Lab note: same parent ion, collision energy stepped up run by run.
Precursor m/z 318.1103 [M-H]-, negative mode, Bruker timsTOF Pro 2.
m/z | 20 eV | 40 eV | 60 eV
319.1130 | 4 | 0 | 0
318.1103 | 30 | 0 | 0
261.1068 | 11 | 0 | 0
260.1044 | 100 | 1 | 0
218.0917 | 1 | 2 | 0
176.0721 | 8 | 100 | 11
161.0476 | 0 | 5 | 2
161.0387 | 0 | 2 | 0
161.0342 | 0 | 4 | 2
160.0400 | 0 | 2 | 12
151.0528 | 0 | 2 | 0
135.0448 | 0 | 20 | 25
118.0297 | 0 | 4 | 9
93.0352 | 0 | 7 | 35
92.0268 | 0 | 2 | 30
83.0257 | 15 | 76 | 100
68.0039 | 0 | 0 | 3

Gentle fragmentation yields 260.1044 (C13H14N3O3-) as the main ion, while stronger fragmentation makes 83.0257 (C3H3N2O-) the main ion.
Fragments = 260.1044 C13H14N3O3-, 176.0721 C10H10NO2-, 160.0400 C9H6NO2-, 135.0448 C8H7O2-, 93.0352 C6H5O-, 83.0257 C3H3N2O-
Formula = C15H17N3O5
Name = 2-(3-{[2-(5-methyl-1,2,4-oxadiazol-3-yl)propan-2-yl]carbamoyl}phenoxy)acetic acid
Smiles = n1oc(C)nc1C(C)(C)NC(=O)c1cccc(OCC(=O)O)c1
